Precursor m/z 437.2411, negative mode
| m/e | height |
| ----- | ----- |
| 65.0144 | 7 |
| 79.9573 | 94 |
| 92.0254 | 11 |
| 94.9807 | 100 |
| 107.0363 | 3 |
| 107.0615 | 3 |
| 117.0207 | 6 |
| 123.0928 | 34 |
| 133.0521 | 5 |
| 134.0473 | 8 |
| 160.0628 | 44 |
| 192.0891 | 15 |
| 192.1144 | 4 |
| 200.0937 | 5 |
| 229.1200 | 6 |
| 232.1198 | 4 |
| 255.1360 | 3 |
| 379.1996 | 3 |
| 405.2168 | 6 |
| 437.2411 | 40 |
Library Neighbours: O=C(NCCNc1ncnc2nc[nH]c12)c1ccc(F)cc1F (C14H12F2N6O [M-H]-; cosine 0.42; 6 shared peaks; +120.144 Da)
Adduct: [M-H]-
Formula: C22H30N8O2
Diagnostic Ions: 134.0473 = deprotonated adenine
Smiles: COCCn1cnc2c(N3CC4CN(C(=O)c5cc(C(C)(C)C)[nH]n5)CC4C3)ncnc21
Instrument: Orbitrap ID-X, MSn scans merged into one pseudo-MS2
Collision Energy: stepped or merged NCE 20/40/60
